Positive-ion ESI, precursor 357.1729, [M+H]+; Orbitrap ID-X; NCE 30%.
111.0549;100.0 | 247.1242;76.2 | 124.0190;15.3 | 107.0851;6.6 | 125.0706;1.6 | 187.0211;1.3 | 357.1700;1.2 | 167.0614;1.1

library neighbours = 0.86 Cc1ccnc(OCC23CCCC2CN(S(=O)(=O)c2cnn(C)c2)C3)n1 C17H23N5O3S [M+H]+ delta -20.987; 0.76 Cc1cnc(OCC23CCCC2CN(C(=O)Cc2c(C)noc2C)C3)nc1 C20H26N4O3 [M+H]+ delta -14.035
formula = C19H21FN4O2
precursor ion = C19H22FN4O2+
fragments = 247.1242 C14H16FN2O+; 124.0190 C6H3FNO+; 111.0549 C5H7N2O+
groups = amide; pyridine; pyrrolidine; pyrimidine; aryl fluoride
smiles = C1CC2CN(C(=O)c3ccncc3F)CC2(COc2ncc(C)cn2)C1
